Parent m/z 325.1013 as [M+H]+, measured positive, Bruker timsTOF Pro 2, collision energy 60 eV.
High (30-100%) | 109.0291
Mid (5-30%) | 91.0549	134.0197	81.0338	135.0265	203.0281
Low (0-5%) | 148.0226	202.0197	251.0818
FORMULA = C18H16N2O2S
GROUPS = amide, benzene ring, furan, thiazole
SMILES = c1(C)ccoc1C(=O)N(CC=C)c1nc(-c2ccccc2)cs1
